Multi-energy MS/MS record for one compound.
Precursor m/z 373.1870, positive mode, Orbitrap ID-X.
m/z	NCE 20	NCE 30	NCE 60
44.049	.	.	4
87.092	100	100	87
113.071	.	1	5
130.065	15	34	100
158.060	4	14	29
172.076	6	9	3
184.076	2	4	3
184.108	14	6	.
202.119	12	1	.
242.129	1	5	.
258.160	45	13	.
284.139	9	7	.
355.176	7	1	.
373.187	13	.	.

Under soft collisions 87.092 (C4H11N2+) leads; under hard collisions 130.065 (C9H8N+) leads.
Question: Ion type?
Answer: [M+H]+
Question: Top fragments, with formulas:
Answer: 258.160 C15H20N3O+; 202.119 C8H16N3O3+; 184.108 C8H14N3O2+; 130.065 C9H8N+; 87.092 C4H11N2+
Question: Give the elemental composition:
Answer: C19H24N4O4
Question: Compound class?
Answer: Organoheterocyclic compounds > Indoles and derivatives > Tryptamines and derivatives
Question: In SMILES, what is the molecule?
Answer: O=C(O)CCNC(=O)N1CCN(C(=O)CCc2c[nH]c3ccccc23)CC1
